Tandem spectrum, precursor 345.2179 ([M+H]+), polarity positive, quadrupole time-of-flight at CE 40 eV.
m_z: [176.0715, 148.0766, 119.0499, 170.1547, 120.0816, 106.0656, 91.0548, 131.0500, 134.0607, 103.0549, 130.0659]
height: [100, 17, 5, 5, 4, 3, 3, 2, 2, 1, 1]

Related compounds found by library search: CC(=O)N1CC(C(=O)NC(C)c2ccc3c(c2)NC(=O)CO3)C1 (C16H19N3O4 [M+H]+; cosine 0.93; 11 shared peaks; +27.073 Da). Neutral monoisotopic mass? 344.2100. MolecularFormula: C20H28N2O3. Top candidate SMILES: CC(NC(=O)CC1CCC(C)(C)CC1)c1ccc2c(c1)NC(=O)CO2.
